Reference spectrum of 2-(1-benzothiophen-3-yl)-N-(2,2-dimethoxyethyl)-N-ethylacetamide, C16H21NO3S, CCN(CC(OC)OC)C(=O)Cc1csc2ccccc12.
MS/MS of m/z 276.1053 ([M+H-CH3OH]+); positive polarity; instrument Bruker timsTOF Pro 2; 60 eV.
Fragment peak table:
[68.9800 (rel. 4); 77.0392 (rel. 4) C6H5+; 103.0547 (rel. 16); 115.0547 (rel. 8); 121.0110 (rel. 3); 147.0267 (rel. 100) C9H7S+]
